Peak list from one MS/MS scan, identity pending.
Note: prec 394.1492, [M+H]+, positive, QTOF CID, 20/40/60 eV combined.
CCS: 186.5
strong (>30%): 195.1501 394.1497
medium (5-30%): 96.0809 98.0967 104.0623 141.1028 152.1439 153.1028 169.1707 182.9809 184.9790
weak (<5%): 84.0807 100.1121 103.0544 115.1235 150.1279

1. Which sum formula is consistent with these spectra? C19H28BrN3O
2. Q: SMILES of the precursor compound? CC(NC(=O)NCC1CCCN(CC2CC2)C1)c1ccccc1Br
